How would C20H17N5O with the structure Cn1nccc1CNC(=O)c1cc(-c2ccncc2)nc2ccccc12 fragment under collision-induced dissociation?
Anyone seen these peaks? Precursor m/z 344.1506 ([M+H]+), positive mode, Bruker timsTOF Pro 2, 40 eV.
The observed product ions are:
m/e | 95.0605 | 205.0766 | 206.0841 | 232.0879 | 233.0712 | 250.0978 | 262.0980 | 344.1505
rel. int. | 100 | 26 | 82 | 15 | 9 | 46 | 50 | 65
